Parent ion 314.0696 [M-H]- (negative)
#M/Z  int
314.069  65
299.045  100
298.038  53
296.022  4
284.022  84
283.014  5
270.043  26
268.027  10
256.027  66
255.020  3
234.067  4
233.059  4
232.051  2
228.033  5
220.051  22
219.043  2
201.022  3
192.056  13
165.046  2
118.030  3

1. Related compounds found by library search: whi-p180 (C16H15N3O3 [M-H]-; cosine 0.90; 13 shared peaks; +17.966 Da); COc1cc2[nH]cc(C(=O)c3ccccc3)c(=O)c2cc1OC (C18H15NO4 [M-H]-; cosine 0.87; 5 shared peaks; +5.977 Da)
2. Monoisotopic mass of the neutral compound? 315.0775
3. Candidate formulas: C13H18Cl2F3N (+0.1 ppm), C16H14ClN3O2 (-1.8 ppm), C9H11ClFN9O (+3.1 ppm), C9H14ClN9S (-4.0 ppm); 26 CHNOPSFCl formulas within 5 ppm
4. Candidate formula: C16H14ClN3O2
5. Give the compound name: Tyrphostin
6. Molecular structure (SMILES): COc1cc2ncnc(Nc3cccc(Cl)c3)c2cc1OC
7. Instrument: Orbitrap ID-X, MSn scans merged into one pseudo-MS2
8. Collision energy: stepped or merged NCE 20/30/40/60
